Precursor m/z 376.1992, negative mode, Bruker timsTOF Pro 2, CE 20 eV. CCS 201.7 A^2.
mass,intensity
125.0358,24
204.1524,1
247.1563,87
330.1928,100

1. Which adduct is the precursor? [M+HCOO]-
2. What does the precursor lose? CH2O2 (formic acid from the adduct) to 330.1928
3. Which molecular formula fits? C17H25N5O2
4. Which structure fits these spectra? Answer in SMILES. N1CC(NC(=O)Nc2cnc(N3CCCCC3C)c(C)c2)CC1=O
